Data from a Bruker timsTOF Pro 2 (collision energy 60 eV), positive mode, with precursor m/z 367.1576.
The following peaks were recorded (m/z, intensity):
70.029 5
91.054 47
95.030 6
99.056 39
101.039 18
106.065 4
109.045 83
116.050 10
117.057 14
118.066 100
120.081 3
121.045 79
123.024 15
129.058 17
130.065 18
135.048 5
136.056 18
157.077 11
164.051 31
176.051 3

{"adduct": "[M+H]+", "formula": "C20H19FN4O2", "groups": "aniline nitrogen, urea, benzene ring, aryl fluoride", "smiles": "c1ccc(CN2CCNC2=O)c(NCc2ncc(-c3cccc(F)c3)o2)c1"}
